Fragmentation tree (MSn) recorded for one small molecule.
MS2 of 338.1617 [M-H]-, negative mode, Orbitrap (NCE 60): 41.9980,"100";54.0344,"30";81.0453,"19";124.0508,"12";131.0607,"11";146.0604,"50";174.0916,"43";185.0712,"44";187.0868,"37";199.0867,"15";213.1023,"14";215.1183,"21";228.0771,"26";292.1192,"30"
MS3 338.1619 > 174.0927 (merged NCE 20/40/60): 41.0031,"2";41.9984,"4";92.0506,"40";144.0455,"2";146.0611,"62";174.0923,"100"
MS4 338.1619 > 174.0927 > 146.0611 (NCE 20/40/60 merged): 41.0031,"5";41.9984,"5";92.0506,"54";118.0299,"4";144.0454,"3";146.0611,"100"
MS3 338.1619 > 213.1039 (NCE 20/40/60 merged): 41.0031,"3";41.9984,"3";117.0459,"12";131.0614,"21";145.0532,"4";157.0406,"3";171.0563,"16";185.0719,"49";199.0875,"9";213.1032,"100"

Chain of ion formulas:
C18H20N5O2- -(C7H8N4O)-> C11H12NO- -(C2H4)-> C9H8NO-
C18H20N5O2- -(C5H7N3O)-> C13H13N2O-
- Molecular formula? C18H21N5O2
- What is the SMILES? CC(=NNC(=O)c1ccn(C)n1)c1ccc(NC(=O)C2CCC2)cc1
